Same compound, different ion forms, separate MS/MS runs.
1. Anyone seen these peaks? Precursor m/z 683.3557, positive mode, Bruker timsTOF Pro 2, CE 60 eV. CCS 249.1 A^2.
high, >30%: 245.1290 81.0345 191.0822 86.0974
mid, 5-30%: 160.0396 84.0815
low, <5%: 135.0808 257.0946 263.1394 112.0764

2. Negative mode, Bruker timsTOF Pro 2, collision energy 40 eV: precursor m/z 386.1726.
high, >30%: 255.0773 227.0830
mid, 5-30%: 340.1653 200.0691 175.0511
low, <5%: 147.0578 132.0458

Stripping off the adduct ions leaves 341.1742 from 683.3557 as [2M+H]+, 341.1744 from 386.1726 as [M+HCOO]-.
Give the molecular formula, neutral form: C19H23N3O3
Annotate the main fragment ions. from the [M+HCOO]- precursor, 340.1653 C19H22N3O3-; 255.0773 C14H11N2O3-; 227.0830 C13H11N2O2-; 175.0511 C9H7N2O2-
Putative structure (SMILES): CN(C(=O)NCc1cccc(C(=O)NCc2ccco2)c1)C1CCC1
